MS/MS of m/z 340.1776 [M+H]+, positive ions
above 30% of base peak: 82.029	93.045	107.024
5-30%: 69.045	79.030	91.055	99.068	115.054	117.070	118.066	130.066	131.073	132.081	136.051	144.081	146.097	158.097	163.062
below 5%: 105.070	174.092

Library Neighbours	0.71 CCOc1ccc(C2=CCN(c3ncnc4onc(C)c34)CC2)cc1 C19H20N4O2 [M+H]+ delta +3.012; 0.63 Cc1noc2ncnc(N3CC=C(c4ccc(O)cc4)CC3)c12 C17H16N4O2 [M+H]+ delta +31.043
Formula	C18H21N5O2
Fragments	146.097 C10H12N+; 144.081 C10H10N+; 131.073 C9H9N+; 115.054 C9H7+; 91.055 C7H7+
Smiles	Cc1noc2ncnc(NCC3OCCN(C)C3c3ccccc3)c12
Instrument	Bruker timsTOF Pro 2
Collision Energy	60 eV
Ccs	180.0
